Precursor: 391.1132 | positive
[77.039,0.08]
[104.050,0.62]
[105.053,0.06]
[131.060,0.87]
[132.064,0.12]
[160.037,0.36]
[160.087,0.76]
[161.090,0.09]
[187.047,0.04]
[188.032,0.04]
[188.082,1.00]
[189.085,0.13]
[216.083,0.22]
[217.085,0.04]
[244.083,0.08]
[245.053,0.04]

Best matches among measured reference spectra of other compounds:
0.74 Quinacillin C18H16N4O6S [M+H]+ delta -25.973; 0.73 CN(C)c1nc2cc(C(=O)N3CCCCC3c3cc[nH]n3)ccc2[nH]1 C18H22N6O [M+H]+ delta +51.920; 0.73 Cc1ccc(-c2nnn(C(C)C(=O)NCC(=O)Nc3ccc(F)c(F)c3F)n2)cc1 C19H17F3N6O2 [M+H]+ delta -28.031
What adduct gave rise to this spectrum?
[M+H]+
Computed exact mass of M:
390.1052
Q: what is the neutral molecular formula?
C17H13F3N6O2
Which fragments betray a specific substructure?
77.039 = phenyl
2D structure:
c1cc(NC(=O)CNC(=O)Cn2nnc(-c3ccccc3)n2)c(F)c(F)c1F
MS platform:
Bruker timsTOF Pro 2
Collision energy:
20/40/60 eV combined
Collision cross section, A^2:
196.2
